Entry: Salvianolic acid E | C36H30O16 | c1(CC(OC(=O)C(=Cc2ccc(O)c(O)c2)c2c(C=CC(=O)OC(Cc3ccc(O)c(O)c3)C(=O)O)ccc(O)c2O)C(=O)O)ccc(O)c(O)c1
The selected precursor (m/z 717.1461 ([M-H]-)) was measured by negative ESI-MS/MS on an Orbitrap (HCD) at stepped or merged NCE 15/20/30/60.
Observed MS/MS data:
# + ≤ 5 %
251.0337 [C15H7O4-], 267.0650 [C16H11O4-]
# ++ 5–30 %
109.0288 [C6H5O2-], 135.0444 [C8H7O2-], 185.0234 [C11H5O3-], 186.0311 [C11H6O3-], 249.0547 [C16H9O3-], 265.0494 [C16H9O4-], 277.0496 [C17H9O4-], 279.0287, 280.0365, 293.0445 [C17H9O5-], 295.0601 [C17H11O5-], 339.0500 [C18H11O7-], 519.0928 [C27H19O11-]
# +++ > 30 %
321.0394 [C18H9O6-]
